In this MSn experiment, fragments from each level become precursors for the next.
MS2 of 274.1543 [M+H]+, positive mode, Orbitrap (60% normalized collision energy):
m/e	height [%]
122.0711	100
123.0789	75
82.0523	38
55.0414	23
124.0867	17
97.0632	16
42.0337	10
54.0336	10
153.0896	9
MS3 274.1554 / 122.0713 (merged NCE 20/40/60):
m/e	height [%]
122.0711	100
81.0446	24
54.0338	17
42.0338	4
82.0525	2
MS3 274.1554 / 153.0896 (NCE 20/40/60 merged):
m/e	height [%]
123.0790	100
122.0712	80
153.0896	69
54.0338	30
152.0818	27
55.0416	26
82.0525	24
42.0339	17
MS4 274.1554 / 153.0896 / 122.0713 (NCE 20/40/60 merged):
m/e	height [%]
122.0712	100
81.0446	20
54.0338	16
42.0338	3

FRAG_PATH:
C15H20N3O2+, minus C9H12O2 gives C6H8N3+
C15H20N3O2+, minus C8H9O gives C7H11N3O+, minus CH3O gives C6H8N3+
{"formula": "C15H19N3O2", "smiles": "CCc1ccccc1OCc1nnc2n1CCOCC2"}
